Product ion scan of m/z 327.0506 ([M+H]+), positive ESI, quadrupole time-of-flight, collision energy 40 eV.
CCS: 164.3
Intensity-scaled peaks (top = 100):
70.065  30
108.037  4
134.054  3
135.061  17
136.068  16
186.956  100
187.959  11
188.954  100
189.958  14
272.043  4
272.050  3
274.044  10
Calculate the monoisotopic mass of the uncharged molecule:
326.0430
Formula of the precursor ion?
C14H17BrFN2O+
Which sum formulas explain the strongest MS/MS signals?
272.043 C12H16BrFN+; 186.956 C7H5BrF+; 136.068 C9H9F+; 135.061 C9H8F+; 134.054 C9H7F+; 108.037 C7H5F+; 70.065 C4H8N+
What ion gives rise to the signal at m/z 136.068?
C9H9F+
Mass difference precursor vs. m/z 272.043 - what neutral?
C2HNO
Which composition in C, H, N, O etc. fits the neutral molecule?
C14H16BrFN2O
DBE:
7
Which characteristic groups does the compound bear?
amide; nitrile; benzene ring; aryl fluoride; aryl bromide
Can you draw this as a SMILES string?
CC(C)(C#N)C(=O)NCCCc1ccc(Br)cc1F
